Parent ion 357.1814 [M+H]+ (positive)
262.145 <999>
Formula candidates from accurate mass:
C20H24N2O4 (+1.4 ppm), C11H29N6O3PS (-5.1 ppm), C15H33ClN2OS2 (+5.2 ppm), C13H29FN4O2S2 (+7.1 ppm); 61 CHNOPSFCl formulas within 10 ppm
Elemental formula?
C20H24N2O4
Proposed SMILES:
COc1ccc(CC(=O)N2CC(OC)CC2COc2cccnc2)cc1
MS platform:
Bruker timsTOF Pro 2
Which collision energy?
20 eV
CCS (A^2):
177.0
